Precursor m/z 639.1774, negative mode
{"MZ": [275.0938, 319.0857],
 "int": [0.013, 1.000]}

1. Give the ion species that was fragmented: [2M-H]-
2. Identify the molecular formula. C14H13FN4O4
3. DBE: 10
4. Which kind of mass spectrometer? Bruker timsTOF Pro 2
5. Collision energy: 20 eV
6. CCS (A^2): 223.4
